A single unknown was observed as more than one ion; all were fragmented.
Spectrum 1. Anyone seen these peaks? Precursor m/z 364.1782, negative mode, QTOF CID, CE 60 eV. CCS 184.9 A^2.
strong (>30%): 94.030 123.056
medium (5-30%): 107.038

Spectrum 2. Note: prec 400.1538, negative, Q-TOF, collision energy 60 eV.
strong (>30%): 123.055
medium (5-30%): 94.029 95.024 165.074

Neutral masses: 365.1855 from 364.1782 as [M-H]-, 365.1844 from 400.1538 as [M+Cl]-.
formula	C20H23N5O2
fragments	from the [M-H]- precursor, 123.056 C6H7N2O-, 94.030 C5H4NO-
name	N-{[4-({1-[(1H-indazol-7-yl)methyl]pyrrolidin-3-yl}oxy)pyridin-2-yl]methyl}acetamide
smiles	CC(=O)NCc1cc(OC2CCN(Cc3cccc4cn[nH]c34)C2)ccn1
